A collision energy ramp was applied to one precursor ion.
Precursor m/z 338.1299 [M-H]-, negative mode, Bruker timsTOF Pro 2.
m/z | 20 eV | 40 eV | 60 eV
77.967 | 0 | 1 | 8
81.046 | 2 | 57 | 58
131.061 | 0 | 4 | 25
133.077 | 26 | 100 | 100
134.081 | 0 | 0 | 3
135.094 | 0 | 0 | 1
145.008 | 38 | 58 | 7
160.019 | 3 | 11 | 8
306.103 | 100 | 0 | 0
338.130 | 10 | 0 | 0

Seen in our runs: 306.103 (C13H16N5O2S-) tops the low-energy scan, 133.077 (C8H9N2-) tops the high-energy scan.
{"fragments": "306.103 C13H16N5O2S-, 160.019 C4H6N3O2S-, 145.008 C4H5N2O2S-, 133.077 C8H9N2-, 131.061 C8H7N2-, 81.046 C4H5N2-", "formula": "C14H21N5O3S", "smiles": "COC1CC(c2nc(C)c(C)[nH]2)N(S(=O)(=O)c2ccnn2C)C1"}
